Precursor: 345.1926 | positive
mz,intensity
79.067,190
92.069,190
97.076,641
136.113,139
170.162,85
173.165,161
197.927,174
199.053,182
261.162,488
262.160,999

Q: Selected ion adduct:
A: [M+H]+
Q: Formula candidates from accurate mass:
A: C18H24N4O3 (+1.4 ppm), C17H29ClN2O3 (-3.9 ppm), C12H26F2N4O5 (-5.2 ppm), C9H29N8O2PS (-5.4 ppm); 44 CHNOPSFCl formulas within 10 ppm
Q: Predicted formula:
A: C18H24N4O3
Q: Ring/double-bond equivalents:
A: 9
Q: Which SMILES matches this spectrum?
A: Cc1noc(C2CN(C(=O)COc3c(C)cccc3C)CCN2C)n1
Q: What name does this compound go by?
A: 2-(2,6-dimethylphenoxy)-1-[4-methyl-3-(3-methyl-1,2,4-oxadiazol-5-yl)piperazin-1-yl]ethan-1-one
Q: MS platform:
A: Bruker timsTOF Pro 2
Q: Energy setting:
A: 20/40/60 eV combined
Q: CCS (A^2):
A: 263.2
